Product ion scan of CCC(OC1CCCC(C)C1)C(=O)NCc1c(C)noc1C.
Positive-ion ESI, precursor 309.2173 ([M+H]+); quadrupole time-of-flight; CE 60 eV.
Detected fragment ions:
mz,intensity
68.050,18
82.066,47
83.061,8
97.101,7
98.061,100
110.061,53
124.077,15
153.067,6
